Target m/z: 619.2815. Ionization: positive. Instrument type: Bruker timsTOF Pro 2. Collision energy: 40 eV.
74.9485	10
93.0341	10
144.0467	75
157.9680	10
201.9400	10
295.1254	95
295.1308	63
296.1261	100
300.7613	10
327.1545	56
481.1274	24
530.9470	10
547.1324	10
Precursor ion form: [2M+H]+
Neutral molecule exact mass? 309.1365
Assigned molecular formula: C19H19NO3
Annotate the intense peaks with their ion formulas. 296.1261 C18H18NO3+; 93.0341 C6H5O+
Functional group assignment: carboxylic acid; amide; benzene ring
Structure, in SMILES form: CCc1ccccc1C(=O)N1CCc2cccc(C(=O)O)c2C1
Molecule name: 2-(2-ethylbenzoyl)-1,2,3,4-tetrahydroisoquinoline-8-carboxylic acid
